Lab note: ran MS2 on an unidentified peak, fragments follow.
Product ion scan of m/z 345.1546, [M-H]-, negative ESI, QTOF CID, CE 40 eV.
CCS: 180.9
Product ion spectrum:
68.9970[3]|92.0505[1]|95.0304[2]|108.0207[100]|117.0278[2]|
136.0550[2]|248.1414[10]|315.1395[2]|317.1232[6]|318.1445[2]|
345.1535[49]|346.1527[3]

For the [M-H]- case the neutral comes to 345.1546 + 1.0073 = 346.1619 Da.
For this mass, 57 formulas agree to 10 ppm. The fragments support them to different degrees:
C15H21F3N4O2 +0.6 ppm, 98%
C16H25F2N2O2P -0.9 ppm, 96%
C10H19FN10O3 -2.0 ppm, 96%
C18H20F2N4O +3.9 ppm, 96%
C10H24F2N6O3S +5.8 ppm, 96%
Coverage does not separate C15H21F3N4O2 from C10H19FN10O3; the formula is C15H21F3N4O2 (+0.6 ppm, RDBE 6).
Consistent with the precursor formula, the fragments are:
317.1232 C13H16F3N4O2-, loss of ethylene (C2H4)
248.1414 C13H18N3O2-, loss of C2H2F3N
108.0207 C4H2N3O-, loss of C11H18F3NO
The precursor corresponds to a C15H21F3N4O2 species with structure O=C(Nc1cnn(CC(F)(F)F)c1)C1COCCN1CC1CCC1.
